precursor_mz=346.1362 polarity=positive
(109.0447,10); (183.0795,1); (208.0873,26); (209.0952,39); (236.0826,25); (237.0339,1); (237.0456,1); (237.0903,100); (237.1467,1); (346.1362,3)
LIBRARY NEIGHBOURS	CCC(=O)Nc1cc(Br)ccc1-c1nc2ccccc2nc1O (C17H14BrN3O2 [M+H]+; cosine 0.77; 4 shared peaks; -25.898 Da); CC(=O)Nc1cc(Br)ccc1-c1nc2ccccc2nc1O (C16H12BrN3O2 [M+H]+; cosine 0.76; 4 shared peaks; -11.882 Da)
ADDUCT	[M+H]+
NEUTRAL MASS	345.1277
FORMULA	C21H16FN3O
PRECURSOR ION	C21H17FN3O+
NAME	LolCDE-IN-1
SMILES	Fc1ccc(COc2cccc(-c3[nH]ncc3-c3ccncc3)c2)cc1
INSTRUMENT	Orbitrap ID-X
COLLISION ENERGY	NCE 45
